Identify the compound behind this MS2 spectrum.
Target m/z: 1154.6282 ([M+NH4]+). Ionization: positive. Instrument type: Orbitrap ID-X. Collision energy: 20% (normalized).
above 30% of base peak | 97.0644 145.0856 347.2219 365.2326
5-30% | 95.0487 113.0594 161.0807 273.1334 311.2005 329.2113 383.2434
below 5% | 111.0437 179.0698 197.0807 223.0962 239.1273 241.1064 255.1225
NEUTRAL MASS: 1136.5979
FORMULA: C55H92O24
RDBE: 10
CLASS: Steroidal glycosides
NP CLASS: Terpenoids / Steroids
GROUPS: alcohol, methoxy, glycoside, steroid-type tetracycle
SMILES: COC1CC(OC2CCC3(C)C(=CCC4(O)C3C(O)C(O)C3(C)C(C(C)O)CCC43O)C2)OC(C)C1OC1CC(OC)C(OC2CC(OC)C(OC3OC(C)C(OC4OC(CO)C(O)C(O)C4O)C(OC)C3O)C(C)O2)C(C)O1
